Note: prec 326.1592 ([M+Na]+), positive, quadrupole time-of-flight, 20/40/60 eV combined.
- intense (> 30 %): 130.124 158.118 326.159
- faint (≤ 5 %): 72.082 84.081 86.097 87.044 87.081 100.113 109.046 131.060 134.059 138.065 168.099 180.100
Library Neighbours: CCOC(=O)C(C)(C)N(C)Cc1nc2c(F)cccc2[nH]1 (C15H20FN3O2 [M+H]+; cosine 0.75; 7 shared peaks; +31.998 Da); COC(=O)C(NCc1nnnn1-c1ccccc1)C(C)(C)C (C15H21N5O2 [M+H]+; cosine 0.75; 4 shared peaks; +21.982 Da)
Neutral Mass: 303.1695
Formula: C15H21N5O2
Fragments: 180.100 C8H15NNaO2+, 158.118 C8H16NO2+, 130.124 C7H16NO+, 87.081 C5H11O+, 84.081 C5H10N+
Groups: ester, tertiary amine, benzene ring
Smiles: CCOC(=O)C(C)(C)N(C)Cc1nnnn1-c1ccccc1
